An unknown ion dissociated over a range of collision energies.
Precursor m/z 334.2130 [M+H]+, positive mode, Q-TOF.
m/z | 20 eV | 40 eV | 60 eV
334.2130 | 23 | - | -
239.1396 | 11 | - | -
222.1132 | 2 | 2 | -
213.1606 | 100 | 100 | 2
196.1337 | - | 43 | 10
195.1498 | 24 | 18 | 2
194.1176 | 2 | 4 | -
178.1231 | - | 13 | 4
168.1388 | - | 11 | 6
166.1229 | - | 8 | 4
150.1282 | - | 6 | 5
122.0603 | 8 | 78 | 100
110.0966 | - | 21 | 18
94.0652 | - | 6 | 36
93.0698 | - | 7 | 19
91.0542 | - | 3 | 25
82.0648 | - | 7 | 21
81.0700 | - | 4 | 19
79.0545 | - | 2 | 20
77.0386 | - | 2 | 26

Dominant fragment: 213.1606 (C11H21N2O2+) at low energy, 122.0603 (C7H8NO+) at high energy.
1. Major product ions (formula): 239.1396 C12H19N2O3+, 213.1606 C11H21N2O2+, 196.1337 C11H18NO2+, 195.1498 C11H19N2O+, 178.1231 C11H16NO+, 168.1388 C10H18NO+, 122.0603 C7H8NO+, 110.0966 C7H12N+
2. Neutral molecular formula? C18H27N3O3
3. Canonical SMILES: Cc1cc(C)c(C(=O)N2CCC(CC3OCCC3C(N)=O)CC2)[nH]1
